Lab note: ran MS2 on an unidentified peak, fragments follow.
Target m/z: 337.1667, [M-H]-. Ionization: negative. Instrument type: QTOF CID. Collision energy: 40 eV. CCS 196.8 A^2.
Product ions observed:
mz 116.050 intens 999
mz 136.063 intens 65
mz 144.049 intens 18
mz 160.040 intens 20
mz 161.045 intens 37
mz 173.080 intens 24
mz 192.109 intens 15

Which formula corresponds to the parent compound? C19H22N4O2. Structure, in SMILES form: Cc1nn(C)c(C)c1C1COCCN1C(=O)c1cc2ccccc2[nH]1. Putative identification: 2-[3-(1,3,5-trimethyl-1H-pyrazol-4-yl)morpholine-4-carbonyl]-1H-indole.
